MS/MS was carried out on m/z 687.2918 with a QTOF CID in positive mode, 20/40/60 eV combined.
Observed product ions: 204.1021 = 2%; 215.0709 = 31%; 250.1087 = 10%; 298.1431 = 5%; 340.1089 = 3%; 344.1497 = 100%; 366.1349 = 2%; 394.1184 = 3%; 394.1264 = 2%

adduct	[2M+H]+
formula	C19H21NO5
smiles	Cc1oc(C(=O)N2CCC(C)(C(=O)O)C2)cc1COc1ccccc1
